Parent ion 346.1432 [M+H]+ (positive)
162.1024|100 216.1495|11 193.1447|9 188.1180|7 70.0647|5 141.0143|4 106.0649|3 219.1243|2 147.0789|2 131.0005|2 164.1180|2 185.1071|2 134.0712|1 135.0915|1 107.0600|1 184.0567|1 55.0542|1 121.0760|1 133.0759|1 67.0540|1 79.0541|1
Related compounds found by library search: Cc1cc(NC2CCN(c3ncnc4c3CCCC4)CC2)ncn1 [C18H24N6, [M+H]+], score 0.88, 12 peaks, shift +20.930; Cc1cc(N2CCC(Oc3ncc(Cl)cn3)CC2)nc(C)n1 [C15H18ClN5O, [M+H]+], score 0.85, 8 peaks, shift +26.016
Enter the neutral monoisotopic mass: 345.1356
MolecularFormula: C17H20ClN5O
From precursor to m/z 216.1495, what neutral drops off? C4H3ClN2O
Structural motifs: piperidine, pyrimidine, aryl chloride
Assigned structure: C1CN(c2ncnc3c2CCCC3)CCC1Oc1ncc(Cl)cn1
MS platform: Orbitrap ID-X
Energy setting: 60% (normalized)
